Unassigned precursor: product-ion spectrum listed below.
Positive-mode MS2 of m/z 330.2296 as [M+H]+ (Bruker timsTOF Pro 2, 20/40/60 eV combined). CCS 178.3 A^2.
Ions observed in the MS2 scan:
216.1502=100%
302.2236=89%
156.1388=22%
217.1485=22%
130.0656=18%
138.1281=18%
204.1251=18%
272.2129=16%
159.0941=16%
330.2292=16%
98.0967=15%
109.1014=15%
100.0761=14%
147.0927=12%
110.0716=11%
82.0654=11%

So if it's [M+H]+, the molecule itself is 330.2296 - 1.0073 = 329.2223 Da.
With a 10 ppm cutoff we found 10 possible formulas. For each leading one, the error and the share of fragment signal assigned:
C15H28FN5O2 -1.2 ppm, 63%
C18H27N5O +2.3 ppm, 96%
C16H32N3O2P -2.7 ppm, 67%
Highest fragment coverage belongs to C18H27N5O, which deviates by +2.3 ppm and has RDBE 8.
Given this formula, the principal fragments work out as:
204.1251 C10H14N5+, loss of C8H14O
156.1388 C9H18NO+, loss of C9H10N4
138.1281 C9H16N+, loss of C9H12N4O
109.1014 C8H13+, loss of C10H15N5O
98.0967 C6H12N+, loss of C12H16N4O
Annotation: C1(C)(C)CC(NCc2nnnn2-c2c(C)cccc2C)C(C)(C)O1, C18H27N5O
